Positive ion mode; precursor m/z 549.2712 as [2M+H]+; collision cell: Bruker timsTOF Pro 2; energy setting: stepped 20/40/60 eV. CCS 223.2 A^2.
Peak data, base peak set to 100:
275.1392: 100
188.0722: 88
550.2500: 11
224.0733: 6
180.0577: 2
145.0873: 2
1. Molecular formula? C15H18N2O3
2. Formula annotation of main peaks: 275.1392 C15H19N2O3+; 188.0722 C11H10NO2+
3. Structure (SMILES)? c1cc(C(=O)N2CCOCC2)cc(N2CCCC2=O)c1
4. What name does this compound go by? 1-[3-(morpholine-4-carbonyl)phenyl]pyrrolidin-2-one
